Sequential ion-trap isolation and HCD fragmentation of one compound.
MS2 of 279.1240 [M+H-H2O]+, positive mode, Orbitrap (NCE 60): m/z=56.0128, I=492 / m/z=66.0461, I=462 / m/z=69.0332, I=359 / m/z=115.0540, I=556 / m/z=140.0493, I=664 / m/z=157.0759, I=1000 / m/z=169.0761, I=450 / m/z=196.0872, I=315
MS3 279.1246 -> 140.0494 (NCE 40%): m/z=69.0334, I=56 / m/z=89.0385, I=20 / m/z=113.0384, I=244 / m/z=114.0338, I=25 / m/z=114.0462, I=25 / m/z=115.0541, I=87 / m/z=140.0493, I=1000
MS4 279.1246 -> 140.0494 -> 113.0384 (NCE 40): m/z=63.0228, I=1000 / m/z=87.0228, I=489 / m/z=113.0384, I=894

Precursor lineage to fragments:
C16H15N4O+ -(C6H9N3O)-> C10H6N+ -(CHN)-> C9H5+
1. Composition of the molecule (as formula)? C16H16N4O2
2. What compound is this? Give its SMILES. OC(c1ccccc1)c1cnn(Cc2noc(C3CC3)n2)c1
